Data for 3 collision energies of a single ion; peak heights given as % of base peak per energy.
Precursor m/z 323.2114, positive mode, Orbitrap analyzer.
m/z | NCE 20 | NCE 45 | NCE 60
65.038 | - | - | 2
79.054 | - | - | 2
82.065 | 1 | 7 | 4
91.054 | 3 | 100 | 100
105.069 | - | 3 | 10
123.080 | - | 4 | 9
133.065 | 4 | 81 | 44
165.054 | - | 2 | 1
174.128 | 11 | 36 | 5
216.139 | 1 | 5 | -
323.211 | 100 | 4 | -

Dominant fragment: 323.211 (C21H27N2O+) at low energy, 91.054 (C7H7+) at high energy.
Question: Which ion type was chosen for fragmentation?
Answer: [M+H]+
Question: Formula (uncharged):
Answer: C21H26N2O
Question: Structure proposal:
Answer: Cc1cc(C)cc(C(=O)NC2CCN(Cc3ccccc3)CC2)c1
Question: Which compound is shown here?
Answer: N-(1-benzyl-4-piperidinyl)-3,5-dimethylbenzamide
